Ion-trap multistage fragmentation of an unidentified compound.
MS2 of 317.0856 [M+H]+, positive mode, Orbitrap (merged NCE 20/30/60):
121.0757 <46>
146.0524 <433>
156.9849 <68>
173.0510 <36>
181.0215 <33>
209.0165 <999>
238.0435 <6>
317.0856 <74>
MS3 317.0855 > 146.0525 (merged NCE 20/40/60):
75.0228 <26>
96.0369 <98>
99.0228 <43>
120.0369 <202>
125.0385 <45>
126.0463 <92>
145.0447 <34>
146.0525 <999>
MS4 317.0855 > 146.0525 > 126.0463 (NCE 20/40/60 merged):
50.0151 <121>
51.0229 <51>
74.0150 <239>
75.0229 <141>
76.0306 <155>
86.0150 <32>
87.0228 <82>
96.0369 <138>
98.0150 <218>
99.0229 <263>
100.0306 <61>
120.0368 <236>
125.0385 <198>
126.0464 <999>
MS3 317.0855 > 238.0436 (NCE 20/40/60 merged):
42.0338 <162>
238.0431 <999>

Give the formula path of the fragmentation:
C17H15ClFN2O+ -(C7H8ClN2O)-> C10H7F+ -(FH)-> C10H6+
C17H15ClFN2O+ -(C5H5N)-> C12H10ClFNO+
Formula: C17H14ClFN2O
Name: 1-[5-(3-chloro-4-fluorophenyl)furan-2-yl]-N-(pyridin-4-ylmethyl)methanamine
Smiles: Fc1ccc(-c2ccc(CNCc3ccncc3)o2)cc1Cl
